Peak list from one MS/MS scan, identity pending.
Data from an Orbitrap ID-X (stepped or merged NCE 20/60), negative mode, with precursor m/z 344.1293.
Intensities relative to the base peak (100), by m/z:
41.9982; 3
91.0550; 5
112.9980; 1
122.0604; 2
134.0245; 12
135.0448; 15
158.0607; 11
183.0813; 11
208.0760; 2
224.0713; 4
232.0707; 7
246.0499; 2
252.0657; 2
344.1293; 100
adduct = [M-H]-
formula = C22H19NO3
smiles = Cc1cccc(C(=O)Nc2cccc(OC(=O)c3cccc(C)c3)c2)c1
